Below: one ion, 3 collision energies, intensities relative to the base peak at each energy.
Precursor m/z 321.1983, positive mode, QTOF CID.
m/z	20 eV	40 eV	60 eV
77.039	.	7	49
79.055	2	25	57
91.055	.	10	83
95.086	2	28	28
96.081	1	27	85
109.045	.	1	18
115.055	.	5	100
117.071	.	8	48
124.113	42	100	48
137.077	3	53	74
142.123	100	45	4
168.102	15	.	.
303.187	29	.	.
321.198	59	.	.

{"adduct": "[M+H]+", "fragments": "303.187 C18H24FN2O+, 168.102 C9H14NO2+, 142.123 C8H16NO+, 137.077 C9H10F+, 124.113 C8H14N+, 109.045 C7H6F+, 96.081 C6H10N+, 95.086 C7H11+", "formula": "C18H25FN2O2", "smiles": "Cc1cc(F)ccc1CCNC(=O)N1CCC(O)CC12CCC2"}
